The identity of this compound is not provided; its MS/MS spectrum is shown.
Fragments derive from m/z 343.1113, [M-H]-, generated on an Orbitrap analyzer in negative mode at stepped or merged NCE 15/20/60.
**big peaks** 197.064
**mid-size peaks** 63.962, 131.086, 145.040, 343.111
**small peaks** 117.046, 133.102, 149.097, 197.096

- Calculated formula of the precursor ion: C18H19N2O3S-
- To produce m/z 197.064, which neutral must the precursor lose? C8H6N2O
- Which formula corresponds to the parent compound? C18H20N2O3S
- Compound: 4-[(4-sec-butylphenyl)sulfonyl]-3,4-dihydro-2(1H)-quinoxalinone
- Connectivity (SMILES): CCC(C)c1ccc(S(=O)(=O)N2CC(=O)Nc3ccccc32)cc1
